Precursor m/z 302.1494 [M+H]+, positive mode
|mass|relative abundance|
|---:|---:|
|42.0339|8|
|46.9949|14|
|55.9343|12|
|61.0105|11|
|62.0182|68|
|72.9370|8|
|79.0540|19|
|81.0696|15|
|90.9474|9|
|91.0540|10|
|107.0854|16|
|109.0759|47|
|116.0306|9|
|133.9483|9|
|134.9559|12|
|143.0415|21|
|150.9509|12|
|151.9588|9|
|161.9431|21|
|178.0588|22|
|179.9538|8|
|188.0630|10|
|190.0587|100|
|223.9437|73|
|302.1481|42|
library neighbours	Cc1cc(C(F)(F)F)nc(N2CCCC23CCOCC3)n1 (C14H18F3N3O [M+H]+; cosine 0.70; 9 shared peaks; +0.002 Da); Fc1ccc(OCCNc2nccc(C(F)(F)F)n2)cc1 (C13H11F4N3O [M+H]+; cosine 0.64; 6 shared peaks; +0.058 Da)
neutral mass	301.1426
formula	C16H19N3O3
diagnostic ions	91.0540 = benzyl/tropylium
smiles	Cc1cn(C)nc1CN1CCOc2c(cccc2C(=O)O)C1
instrument	Orbitrap ID-X, MSn scans merged into one pseudo-MS2
collision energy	NCE 20/30/40/60 merged
